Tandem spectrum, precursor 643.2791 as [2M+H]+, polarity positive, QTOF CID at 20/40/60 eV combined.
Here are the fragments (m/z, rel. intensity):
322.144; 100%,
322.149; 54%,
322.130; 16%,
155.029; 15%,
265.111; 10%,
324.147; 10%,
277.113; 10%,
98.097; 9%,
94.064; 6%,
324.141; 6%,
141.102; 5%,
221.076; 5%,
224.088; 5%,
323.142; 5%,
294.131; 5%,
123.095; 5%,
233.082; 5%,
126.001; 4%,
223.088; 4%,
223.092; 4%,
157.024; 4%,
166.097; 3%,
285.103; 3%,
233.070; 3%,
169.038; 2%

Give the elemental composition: C13H19N7OS. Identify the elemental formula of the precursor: C26H39N14O2S2+. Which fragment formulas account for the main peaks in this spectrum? 322.144 C13H20N7OS+; 126.001 C5H4NOS+; 98.097 C6H12N+; 94.064 C6H8N+. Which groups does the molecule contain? amide, primary amine, piperidine, thiazole. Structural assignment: C1CCC(Cc2nnn[nH]2)CN1C(=O)c1csc(CCN)n1.
